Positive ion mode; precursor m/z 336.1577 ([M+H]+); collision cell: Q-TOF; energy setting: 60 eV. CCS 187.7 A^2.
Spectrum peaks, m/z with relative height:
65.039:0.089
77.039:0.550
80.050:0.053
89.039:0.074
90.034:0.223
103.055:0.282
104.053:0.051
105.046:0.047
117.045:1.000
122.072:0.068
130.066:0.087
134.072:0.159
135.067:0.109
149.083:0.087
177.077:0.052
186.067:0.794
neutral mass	335.1495
diagnostic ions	77.039 = phenyl
formula	C17H17N7O
rdbe	13
smiles	Cc1nn(-c2ccccc2)nc1C(=O)N1CCc2nnc(N)cc2C1
